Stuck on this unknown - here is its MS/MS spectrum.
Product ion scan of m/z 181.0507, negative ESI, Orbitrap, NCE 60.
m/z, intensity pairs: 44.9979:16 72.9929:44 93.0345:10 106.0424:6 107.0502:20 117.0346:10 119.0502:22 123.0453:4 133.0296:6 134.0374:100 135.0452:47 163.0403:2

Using [M-H]-, the arithmetic 181.0507 + 1.0073 gives 182.0580 Da for M.
2 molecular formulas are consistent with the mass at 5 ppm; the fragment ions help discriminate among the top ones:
C9H10O4 +0.4 ppm, 100%
C7H12F2OS +1.6 ppm, 16%
m/z 135.0452 fits C9H10O4 (as C8H7O2-) and rules out C7H12F2OS.
The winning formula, C9H10O4, shows a +0.4 ppm deviation and RDBE 5.
Fragment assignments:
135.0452 C8H7O2-, loss of formic acid (or H2O + CO) (CH2O2)
119.0502 C8H7O-, loss of CH2O3
117.0346 C8H5O-, loss of CH4O3
107.0502 C7H7O-, loss of C2H2O3
93.0345 C6H5O-, loss of C3H4O3
72.9929 C2HO3-, loss of C7H8O
44.9979 CHO2-, loss of C8H8O2
Annotated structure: (+-)-3-(4-Hydroxyphenyl)lactic acid (C9H10O4), O=C(O)C(O)Cc1ccc(O)cc1
What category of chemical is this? Phenylpropanoids and polyketides > Phenylpropanoic acids
What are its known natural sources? Homo sapiens
